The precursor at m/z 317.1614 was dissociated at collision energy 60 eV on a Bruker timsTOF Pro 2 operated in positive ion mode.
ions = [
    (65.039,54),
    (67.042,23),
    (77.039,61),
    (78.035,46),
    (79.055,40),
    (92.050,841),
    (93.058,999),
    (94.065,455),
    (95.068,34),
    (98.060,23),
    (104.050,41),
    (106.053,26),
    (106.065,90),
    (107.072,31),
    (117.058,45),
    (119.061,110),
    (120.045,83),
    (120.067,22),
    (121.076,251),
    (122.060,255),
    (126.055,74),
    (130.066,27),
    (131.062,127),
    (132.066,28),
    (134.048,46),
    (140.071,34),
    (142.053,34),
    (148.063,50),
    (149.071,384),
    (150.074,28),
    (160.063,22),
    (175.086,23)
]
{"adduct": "[M+H]+", "formula": "C16H20N4O3", "smiles": "CNC(=O)C1CC(=O)N(C2CN(C(=O)c3cncc(C)c3)C2)C1"}
